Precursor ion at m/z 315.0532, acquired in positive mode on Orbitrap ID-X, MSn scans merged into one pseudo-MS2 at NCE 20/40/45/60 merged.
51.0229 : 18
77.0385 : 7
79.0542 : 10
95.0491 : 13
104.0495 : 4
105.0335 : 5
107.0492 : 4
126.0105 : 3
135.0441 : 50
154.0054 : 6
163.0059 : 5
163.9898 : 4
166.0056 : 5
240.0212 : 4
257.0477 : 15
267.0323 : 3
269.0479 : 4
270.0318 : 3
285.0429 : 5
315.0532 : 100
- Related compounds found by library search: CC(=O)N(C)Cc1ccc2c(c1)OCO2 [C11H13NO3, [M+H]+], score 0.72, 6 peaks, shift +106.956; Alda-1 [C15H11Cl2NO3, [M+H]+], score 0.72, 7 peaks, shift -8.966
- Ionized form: [M+H]+
- MONOISOTOPIC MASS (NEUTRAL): 314.0458
- Candidate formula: C16H11ClN2O3
- Can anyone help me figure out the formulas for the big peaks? 257.0477 C14H10ClN2O+, 135.0441 C8H7O2+, 95.0491 C6H7O+, 79.0542 C6H7+, 77.0385 C6H5+
- Which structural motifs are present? benzene ring, pyrimidine, aryl chloride
- SMILES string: O=c1[nH]c(Cc2cccc3c2OCO3)nc2cc(Cl)ccc12
